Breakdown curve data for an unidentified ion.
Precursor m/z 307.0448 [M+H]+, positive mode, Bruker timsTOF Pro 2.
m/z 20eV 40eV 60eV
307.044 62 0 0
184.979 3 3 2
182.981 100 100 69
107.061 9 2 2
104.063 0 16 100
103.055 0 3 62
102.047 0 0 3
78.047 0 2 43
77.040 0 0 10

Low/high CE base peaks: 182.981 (C8H8Br+) / 104.063 (C8H8+).
1. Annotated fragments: 182.981 C8H8Br+; 104.063 C8H8+; 103.055 C8H7+; 77.040 C6H5+
2. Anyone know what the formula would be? C14H15BrN2O
3. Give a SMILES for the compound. N(Cc1ccc(C)cc1Br)c1ccc(CO)cn1
